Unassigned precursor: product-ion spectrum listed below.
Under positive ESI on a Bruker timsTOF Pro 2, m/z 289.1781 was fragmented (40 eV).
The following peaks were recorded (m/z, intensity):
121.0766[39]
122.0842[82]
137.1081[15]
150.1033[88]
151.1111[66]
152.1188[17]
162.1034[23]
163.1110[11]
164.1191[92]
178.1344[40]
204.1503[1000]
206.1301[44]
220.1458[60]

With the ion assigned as [M+H]+, the free molecule has mass 289.1781 - 1.0073 = 288.1708.
15 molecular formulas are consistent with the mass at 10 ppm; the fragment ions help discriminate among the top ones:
C11H21FN6O2 -0.6 ppm, 100%
C16H23F3O +2.5 ppm, 91%
C14H20N6O +3.3 ppm, 100%
C18H24O3 -6.0 ppm, 91%
C9H20F4N6 +7.9 ppm, 76%
Equal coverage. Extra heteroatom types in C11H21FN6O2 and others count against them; C14H20N6O stands (+3.3 ppm, RDBE 8).
Main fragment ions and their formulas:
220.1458 C12H18N3O+, loss of C2H3N3
204.1503 C12H18N3+, loss of C2H3N3O
164.1191 C9H14N3+, loss of C5H7N3O
150.1033 C8H12N3+, loss of C6H9N3O
122.0842 C7H10N2+, loss of C7H11N4O
Verdict: CCc1nc(C)cc(N2CCC(O)(Cn3ccnn3)C2)n1 (formula C14H20N6O).
